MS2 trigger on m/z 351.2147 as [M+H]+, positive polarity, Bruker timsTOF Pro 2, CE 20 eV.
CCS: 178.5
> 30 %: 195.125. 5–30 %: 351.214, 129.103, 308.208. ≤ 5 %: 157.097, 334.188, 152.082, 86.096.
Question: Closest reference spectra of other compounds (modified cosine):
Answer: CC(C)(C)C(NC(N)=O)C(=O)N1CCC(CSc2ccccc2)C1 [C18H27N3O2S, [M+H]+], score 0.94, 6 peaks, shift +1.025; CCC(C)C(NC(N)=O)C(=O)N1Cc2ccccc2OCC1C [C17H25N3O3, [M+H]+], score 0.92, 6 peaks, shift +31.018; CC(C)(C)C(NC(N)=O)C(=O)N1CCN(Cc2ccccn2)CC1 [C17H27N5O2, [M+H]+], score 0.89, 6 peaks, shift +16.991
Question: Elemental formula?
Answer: C16H26N6O3
Question: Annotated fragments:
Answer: 334.188 C16H24N5O3+, 308.208 C15H26N5O2+, 195.125 C9H15N4O+, 157.097 C7H13N2O2+, 129.103 C6H13N2O+
Question: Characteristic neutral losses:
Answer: H3N (ammonia) to 334.188, CHNO (isocyanic acid) to 308.208
Question: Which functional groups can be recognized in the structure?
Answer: amide, methoxy, urea, piperazine, pyrimidine
Question: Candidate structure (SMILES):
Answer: COc1ccnc(N2CCN(C(=O)C(NC(N)=O)C(C)(C)C)CC2)n1
